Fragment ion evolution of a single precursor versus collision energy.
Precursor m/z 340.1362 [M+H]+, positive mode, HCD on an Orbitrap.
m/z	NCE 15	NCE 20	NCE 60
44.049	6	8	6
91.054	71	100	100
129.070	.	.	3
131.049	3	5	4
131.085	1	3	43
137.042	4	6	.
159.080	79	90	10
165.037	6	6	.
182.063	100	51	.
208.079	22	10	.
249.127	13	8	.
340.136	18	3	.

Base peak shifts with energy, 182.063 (C9H12NOS+) first, then 91.054 (C7H7+) at the top of the ramp.
Formula	C20H21NO2S
Smiles	N(C(=O)CSCc1ccccc1)C(C)Cc1cc2ccccc2o1
